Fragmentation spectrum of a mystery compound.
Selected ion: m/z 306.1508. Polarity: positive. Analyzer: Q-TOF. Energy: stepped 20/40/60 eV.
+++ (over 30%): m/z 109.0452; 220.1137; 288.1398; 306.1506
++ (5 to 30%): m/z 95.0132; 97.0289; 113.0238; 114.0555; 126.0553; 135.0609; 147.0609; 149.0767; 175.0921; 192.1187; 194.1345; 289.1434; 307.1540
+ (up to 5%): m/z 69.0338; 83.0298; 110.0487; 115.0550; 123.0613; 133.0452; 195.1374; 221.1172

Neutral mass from [M+H]+: 306.1508 - 1.0073 = 305.1435 Da.
Tolerance 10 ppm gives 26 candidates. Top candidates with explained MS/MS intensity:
C17H20FNO3 +2.6 ppm, 92%
C12H21ClFN5O +5.4 ppm, 57%
C11H21FN5O2P +6.0 ppm, 85%
C10H17F2N7O2 +7.7 ppm, 84%
C12H23N3O4S +8.5 ppm, 64%
We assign C17H20FNO3, which fits the MS/MS peaks best (+2.6 ppm; RDBE = 8).
Observed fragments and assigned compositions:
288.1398 C17H19FNO2+, loss of water (H2O)
220.1137 C13H15FNO+, loss of C4H6O2
194.1345 C12H17FN+, loss of C5H4O3
135.0609 C9H8F+, loss of C8H13NO3
126.0553 C6H8NO2+, loss of C11H13FO
113.0238 C5H5O3+, loss of C12H16FN
109.0452 C7H6F+, loss of C10H15NO3; fluorobenzyl
97.0289 C5H5O2+, loss of C12H16FNO
95.0132 C5H3O2+, loss of C12H18FNO
Cleavage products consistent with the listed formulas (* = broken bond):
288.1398 *C(=O)C1(C(=O)N2CCC(Cc3cccc(F)c3)CC2)CC1
220.1137 *C(=O)N1CCC(Cc2cccc(F)c2)CC1
194.1345 *N1CCC(Cc2cccc(F)c2)CC1
113.0238 *C(=O)C1(C(=O)O)CC1
Which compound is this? 1-{4-[(3-fluorophenyl)methyl]piperidine-1-carbonyl}cyclopropane-1-carboxylic acid, C17H20FNO3, SMILES O=C(O)C1(C(=O)N2CCC(Cc3cccc(F)c3)CC2)CC1.
